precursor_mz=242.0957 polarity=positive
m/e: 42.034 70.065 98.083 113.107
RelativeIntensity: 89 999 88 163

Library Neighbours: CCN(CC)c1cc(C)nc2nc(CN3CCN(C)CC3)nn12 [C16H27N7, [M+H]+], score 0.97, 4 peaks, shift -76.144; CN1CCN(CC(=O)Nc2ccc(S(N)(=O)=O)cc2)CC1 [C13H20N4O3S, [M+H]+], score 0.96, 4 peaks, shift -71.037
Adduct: [M+H]+
Formula: C10H15N3O2S
Smiles: CN1CCN(Cc2nc(C(=O)O)cs2)CC1
Instrument: Orbitrap ID-X
Collision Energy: NCE 60%
